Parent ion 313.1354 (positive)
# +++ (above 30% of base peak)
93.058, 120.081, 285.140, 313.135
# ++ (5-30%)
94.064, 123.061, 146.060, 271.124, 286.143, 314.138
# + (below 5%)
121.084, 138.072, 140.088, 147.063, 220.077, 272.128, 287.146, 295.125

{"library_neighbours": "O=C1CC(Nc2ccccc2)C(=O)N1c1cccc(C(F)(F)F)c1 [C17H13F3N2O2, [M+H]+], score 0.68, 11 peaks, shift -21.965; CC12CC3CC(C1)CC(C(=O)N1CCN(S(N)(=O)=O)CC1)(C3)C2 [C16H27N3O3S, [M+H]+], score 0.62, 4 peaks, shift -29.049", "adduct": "[M+H]+", "neutral_mass": "312.1274", "candidate_formulas": "C18H17FN2O2 (+2.3 ppm), C10H24N4O3S2 (-2.8 ppm), C12H19F3N2O4 (-5.0 ppm); 38 CHNOPSFCl formulas within 10 ppm", "formula": "C18H17FN2O2", "precursor_ion": "C18H18FN2O2+", "fragments": "285.140 C17H18FN2O+, 146.060 C9H8NO+, 123.061 C8H8F+, 120.081 C8H10N+, 93.058 C6H7N+", "neutral_losses": "CO (carbon monoxide) to 285.140", "smiles": "O=C1CC(Nc2ccccc2)C(=O)N1CCc1ccccc1F", "instrument": "Bruker timsTOF Pro 2", "collision_energy": "20 eV", "ccs": "165.4"}
